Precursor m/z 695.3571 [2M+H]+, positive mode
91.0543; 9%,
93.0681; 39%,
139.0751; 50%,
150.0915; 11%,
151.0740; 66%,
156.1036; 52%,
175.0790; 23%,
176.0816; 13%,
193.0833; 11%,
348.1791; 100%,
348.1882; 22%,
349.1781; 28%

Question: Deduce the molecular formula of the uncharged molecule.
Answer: C19H25NO5
Question: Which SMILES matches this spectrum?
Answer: COc1cccc(C(C)(CC(=O)O)NC(=O)C2CC23CCOCC3)c1
Question: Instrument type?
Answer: Bruker timsTOF Pro 2
Question: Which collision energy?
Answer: 20/40/60 eV combined
